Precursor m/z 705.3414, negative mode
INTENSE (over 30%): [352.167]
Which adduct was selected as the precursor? [2M-H]-. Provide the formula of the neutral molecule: C20H23N3O3. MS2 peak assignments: 352.167 C20H22N3O3-. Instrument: Bruker timsTOF Pro 2. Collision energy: 20 eV. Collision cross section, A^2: 271.2.
